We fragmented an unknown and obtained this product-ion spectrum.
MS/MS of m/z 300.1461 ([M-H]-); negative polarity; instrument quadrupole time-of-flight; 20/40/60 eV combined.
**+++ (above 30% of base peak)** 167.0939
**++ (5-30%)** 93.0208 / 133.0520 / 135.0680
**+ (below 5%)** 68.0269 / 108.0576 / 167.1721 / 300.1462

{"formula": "C15H19N5O2", "smiles": "COC1CC(c2ncn[nH]2)N(C(=O)Cc2ccc(C)nc2)C1", "name": "1-[(2S,4R)-4-methoxy-2-(1H-1,2,4-triazol-5-yl)pyrrolidin-1-yl]-2-(6-methylpyridin-3-yl)ethan-1-one"}
